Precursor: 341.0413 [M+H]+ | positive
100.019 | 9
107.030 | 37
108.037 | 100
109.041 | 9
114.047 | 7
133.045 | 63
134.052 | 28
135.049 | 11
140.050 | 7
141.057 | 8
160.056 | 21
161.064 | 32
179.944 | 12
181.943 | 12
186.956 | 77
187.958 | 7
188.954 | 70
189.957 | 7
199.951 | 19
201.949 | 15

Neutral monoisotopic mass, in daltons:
340.0335
Chemical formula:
C13H14BrFN4O
PRECURSOR_FORMULA:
C13H15BrFN4O+
Identify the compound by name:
N-({1-[(5-bromo-2-fluorophenyl)methyl]-1H-1,2,3-triazol-4-yl}methyl)-N-methylacetamide
Putative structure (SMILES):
CC(=O)N(C)Cc1cn(Cc2cc(Br)ccc2F)nn1
MS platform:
Bruker timsTOF Pro 2
Collision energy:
60 eV
CCS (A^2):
169.5
